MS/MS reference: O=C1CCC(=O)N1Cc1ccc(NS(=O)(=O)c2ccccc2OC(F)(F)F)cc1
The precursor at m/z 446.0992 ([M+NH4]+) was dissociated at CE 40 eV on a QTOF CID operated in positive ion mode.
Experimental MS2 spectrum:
# >30%
204.090; 330.041 [C14H11F3NO3S+]
# 5-30%
154.047; 175.087 [C10H11N2O+]; 176.093; 224.983 [C7H4F3O3S+]; 310.034 [C14H10F2NO3S+]; 332.037
